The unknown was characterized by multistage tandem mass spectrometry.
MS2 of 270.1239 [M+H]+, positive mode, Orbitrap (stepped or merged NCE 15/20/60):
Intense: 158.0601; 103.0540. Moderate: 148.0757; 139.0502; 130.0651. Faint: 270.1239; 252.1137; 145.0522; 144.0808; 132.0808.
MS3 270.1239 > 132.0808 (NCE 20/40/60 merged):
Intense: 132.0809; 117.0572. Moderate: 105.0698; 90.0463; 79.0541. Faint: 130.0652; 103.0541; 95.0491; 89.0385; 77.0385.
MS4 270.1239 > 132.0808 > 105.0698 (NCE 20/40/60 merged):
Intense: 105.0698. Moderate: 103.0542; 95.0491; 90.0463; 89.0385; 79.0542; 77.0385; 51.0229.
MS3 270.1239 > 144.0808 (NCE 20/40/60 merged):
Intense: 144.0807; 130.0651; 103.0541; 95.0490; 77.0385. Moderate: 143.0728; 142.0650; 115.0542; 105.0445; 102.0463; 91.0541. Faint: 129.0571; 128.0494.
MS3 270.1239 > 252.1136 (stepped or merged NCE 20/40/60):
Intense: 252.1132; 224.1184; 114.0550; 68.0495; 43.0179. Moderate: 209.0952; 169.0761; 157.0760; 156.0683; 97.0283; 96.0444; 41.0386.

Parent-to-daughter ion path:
C15H16N3O2+ -(C6H6N2O2)-> C9H10N+ -(CHN)-> C8H9+
C15H16N3O2+ -(H2O)-> C15H14N3O+
Assigned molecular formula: C15H15N3O2. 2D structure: Cc1ccc2[nH]c(C(=O)NCc3cc(C)on3)cc2c1.
